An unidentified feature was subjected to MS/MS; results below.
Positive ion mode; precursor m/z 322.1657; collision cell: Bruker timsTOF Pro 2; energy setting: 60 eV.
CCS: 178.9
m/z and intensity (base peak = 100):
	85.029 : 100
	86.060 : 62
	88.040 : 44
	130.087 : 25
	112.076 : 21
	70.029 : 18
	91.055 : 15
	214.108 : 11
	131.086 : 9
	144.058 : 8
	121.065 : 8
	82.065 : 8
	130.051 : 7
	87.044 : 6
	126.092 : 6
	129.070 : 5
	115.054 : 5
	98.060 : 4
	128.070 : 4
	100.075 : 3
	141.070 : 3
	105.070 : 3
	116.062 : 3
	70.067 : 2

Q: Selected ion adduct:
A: [M+H]+
Q: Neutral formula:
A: C17H23NO5
Q: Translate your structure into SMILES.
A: Cc1ccccc1OCCCC(=O)N1CCOC(CC(=O)O)C1
